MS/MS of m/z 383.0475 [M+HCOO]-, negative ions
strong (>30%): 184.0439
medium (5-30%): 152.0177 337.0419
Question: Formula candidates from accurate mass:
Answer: C15H15ClN2O3S (+0.3 ppm), C9H16ClN6O2PS (+3.4 ppm), C12H22Cl2F2S2 (-4.5 ppm), C19H12FO3P (-4.5 ppm); 64 CHNOPSFCl formulas within 5 ppm
Question: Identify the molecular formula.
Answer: C15H15ClN2O3S
Question: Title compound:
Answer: methyl 2-{[(3-chloroanilino)carbonyl]amino}-4,5-dimethyl-3-thiophenecarboxylate
Question: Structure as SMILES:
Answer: COC(=O)c1c(NC(=O)Nc2cccc(Cl)c2)sc(C)c1C
Question: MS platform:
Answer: Orbitrap ID-X
Question: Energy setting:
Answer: 20% (normalized)
